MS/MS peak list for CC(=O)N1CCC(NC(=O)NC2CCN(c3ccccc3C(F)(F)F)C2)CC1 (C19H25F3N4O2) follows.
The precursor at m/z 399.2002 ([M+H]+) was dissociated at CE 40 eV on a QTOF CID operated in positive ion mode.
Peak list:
257.0905|46;231.1116|8;214.0846|100;212.0695|5;211.1050|6;194.0792|15;
172.0380|7;171.0930|10;143.1191|5;127.0889|7;126.0924|18;84.0815|12
Ion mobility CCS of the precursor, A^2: 192.4
